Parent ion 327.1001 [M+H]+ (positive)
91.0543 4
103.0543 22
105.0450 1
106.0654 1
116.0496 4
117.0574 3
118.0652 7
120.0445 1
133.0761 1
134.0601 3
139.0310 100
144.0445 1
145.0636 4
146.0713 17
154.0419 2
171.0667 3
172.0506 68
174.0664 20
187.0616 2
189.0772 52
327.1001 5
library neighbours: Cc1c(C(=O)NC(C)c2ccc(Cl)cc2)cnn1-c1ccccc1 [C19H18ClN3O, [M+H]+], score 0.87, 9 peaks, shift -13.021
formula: C17H15ClN4O
precursor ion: C17H16ClN4O+
fragments: 189.0772 C9H9N4O+, 174.0664 C9H8N3O+, 172.0506 C9H6N3O+, 139.0310 C8H8Cl+, 103.0543 C8H7+
diagnostic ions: 91.0543 = benzyl/tropylium
smiles: CC(NC(=O)c1cn[nH]c1-c1cccnc1)c1ccc(Cl)cc1
instrument: Orbitrap ID-X
collision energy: 45% (normalized)
